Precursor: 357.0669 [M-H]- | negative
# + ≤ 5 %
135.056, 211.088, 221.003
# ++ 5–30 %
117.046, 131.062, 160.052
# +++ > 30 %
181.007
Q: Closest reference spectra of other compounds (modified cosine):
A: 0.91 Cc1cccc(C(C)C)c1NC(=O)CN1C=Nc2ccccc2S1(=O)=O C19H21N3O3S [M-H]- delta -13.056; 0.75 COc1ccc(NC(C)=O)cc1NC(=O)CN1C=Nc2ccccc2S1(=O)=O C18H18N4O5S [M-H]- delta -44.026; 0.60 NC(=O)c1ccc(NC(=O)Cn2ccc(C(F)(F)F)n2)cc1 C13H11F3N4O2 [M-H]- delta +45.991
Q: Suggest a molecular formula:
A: C16H14N4O4S
Q: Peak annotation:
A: 181.007 C7H5N2O2S-; 160.052 C8H6N3O-; 131.062 C8H7N2-; 117.046 C7H5N2-
Q: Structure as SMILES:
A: NC(=O)c1ccc(NC(=O)CN2C=Nc3ccccc3S2(=O)=O)cc1
Q: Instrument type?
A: Bruker timsTOF Pro 2
Q: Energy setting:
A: 40 eV
Q: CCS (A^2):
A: 185.4
